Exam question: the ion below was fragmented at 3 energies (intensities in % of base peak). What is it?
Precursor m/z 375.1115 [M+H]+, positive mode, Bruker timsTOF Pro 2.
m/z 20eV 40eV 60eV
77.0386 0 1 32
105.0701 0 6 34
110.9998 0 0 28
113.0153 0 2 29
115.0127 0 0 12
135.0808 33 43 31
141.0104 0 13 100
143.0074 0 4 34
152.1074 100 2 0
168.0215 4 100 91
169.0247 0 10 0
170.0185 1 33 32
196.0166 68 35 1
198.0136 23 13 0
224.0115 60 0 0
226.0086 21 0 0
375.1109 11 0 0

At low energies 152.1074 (C9H14NO+) dominates the spectrum; 141.0104 (C7H6ClO+) does so at high energies.
FORMULA	C19H19ClN2O4
SMILES	c12ccc(Cl)cc1N(CC(=O)NCCc1ccccc1OC)C(=O)CO2
